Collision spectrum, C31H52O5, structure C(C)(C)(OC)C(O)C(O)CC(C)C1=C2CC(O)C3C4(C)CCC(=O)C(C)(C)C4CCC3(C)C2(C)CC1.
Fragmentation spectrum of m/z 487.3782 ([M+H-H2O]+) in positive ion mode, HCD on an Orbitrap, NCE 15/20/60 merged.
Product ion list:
85.028 78
107.085 33
121.100 31
145.049 97
365.283 49
383.295 100
